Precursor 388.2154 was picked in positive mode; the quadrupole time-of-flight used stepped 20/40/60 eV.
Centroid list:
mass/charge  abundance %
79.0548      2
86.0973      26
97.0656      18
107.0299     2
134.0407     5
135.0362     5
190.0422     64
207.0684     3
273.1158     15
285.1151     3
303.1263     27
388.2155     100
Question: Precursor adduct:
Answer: [M+H]+
Question: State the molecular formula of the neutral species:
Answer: C20H26FN5O2
Question: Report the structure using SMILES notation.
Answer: C1(CNC(=O)c2cnn(-c3ccc(F)cc3)n2)(N2CCCCC2)CCOCC1
